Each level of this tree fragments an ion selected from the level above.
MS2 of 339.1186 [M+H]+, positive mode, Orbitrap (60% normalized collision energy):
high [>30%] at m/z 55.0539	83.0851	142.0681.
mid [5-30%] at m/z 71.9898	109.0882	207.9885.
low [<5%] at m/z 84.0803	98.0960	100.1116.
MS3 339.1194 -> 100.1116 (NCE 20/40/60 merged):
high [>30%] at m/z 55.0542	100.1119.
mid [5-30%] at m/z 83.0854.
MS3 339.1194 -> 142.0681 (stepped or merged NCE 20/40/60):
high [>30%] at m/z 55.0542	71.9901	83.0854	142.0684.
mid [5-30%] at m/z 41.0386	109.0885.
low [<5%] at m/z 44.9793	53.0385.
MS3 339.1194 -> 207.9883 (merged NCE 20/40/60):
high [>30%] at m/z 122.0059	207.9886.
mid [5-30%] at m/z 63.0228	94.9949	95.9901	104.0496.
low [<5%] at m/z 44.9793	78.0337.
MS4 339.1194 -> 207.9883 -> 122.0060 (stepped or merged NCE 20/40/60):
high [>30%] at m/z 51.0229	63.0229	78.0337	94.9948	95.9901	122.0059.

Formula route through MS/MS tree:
C16H23N2O2S2+ -(C10H9NO2S2)-> C6H14N+
C16H23N2O2S2+ -(C9H11NO2S)-> C7H12NS+
C16H23N2O2S2+ -(C7H17NO)-> C9H6NOS2+ -(C3H2OS)-> C6H4NS+
- Write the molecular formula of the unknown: C16H22N2O2S2
- Structure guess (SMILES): COC(=O)c1c(NC(=S)N2CCCC(C)C2)sc2c1CCC2
